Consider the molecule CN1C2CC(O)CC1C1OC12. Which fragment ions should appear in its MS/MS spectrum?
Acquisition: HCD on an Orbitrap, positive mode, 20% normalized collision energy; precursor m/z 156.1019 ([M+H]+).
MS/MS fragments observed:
(156.102 1.00) | (98.060 0.02) | (84.081 0.12)
